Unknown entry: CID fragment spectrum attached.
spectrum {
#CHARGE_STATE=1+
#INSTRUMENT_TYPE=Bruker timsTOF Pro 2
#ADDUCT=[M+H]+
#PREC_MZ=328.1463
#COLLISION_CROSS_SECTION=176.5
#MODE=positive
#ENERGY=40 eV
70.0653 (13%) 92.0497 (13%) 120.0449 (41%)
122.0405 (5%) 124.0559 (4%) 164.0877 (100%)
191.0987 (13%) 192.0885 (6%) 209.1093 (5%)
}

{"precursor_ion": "C18H19FN3O2+", "formula": "C18H18FN3O2", "rdbe": "11", "name": "N-[1-(2-fluorophenyl)-2-oxopiperidin-3-yl]-2-(pyridin-3-yl)acetamide", "smiles": "O=C(Cc1cccnc1)NC1CCCN(c2ccccc2F)C1=O"}
